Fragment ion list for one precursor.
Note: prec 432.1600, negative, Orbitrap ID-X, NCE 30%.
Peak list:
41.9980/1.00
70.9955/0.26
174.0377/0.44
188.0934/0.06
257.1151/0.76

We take [M-H]-, so the intact neutral weighs 432.1600 + 1.0073 = 433.1673 Da.
For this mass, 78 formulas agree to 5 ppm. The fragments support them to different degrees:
C21H27N3O5S +0.3 ppm, 98%
C20H33FNO2PS2 -0.4 ppm, 98%
C21H33ClFNOS2 -0.8 ppm, 98%
C19H29F2N3O2S2 +0.8 ppm, 98%
C22H23N7OS -2.8 ppm, 100%
Top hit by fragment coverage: C22H23N7OS [-2.8 ppm, RDBE 15]
Working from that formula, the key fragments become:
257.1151 C12H13N6O-, loss of C10H9NS
188.0934 C9H10N5-, loss of C13H12N2OS
174.0377 C10H8NS-, loss of C12H14N6O
41.9980 CNO-, loss of C21H22N6S; cyanate
Candidate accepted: Cc1cc(C)n(-c2cc(NCCNC(=O)c3sc(-c4ccccc4)nc3C)ncn2)n1, C22H23N7OS.
